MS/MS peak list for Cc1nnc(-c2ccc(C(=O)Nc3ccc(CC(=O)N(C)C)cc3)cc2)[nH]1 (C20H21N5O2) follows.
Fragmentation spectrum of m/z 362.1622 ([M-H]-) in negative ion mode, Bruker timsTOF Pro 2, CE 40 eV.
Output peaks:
strong (>30%): 157.064 317.105 [C18H13N4O2-]
medium (5-30%): 289.110 [C17H13N4O-] 290.118 362.163 [C20H20N5O2-]
weak (<5%): 185.060
